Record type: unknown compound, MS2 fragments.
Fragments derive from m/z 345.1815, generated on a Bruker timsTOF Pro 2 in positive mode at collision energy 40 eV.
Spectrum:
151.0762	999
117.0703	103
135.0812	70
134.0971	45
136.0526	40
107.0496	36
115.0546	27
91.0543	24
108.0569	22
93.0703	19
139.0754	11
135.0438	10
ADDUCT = [M+H]+
NEUTRAL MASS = 344.1736
PRECURSOR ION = C19H25N2O4+
FRAGMENTS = 151.0762 C9H11O2+; 136.0526 C8H8O2+; 135.0812 C9H11O+; 134.0971 C9H12N+; 117.0703 C9H9+
DIAGNOSTIC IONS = 107.0496 = hydroxybenzyl, 91.0543 = benzyl/tropylium
FORMULA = C19H24N2O4
RDBE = 9
GROUPS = alcohol, methoxy, urea, benzene ring
SMILES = O=C(NCc1ccc(OC)c(OC)c1)NC(C)(CO)c1ccccc1
